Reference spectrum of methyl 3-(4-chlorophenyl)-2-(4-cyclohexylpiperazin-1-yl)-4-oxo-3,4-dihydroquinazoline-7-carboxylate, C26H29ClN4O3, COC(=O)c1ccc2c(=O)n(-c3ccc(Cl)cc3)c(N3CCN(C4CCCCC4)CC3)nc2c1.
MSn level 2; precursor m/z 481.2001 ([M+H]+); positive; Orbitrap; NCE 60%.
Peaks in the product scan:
dominant (above 30% of base peak) at m/z 356.0798 [C18H15ClN3O3+].
intermediate (5-30%) at m/z 313.0378 [C16H10ClN2O3+]; 70.0649 [C4H8N+]; 55.0541 [C4H7+]; 382.0954 [C20H17ClN3O3+]; 83.0853 [C6H11+].
minor (below 5%) at m/z 204.0656; 85.0758 [C4H9N2+].
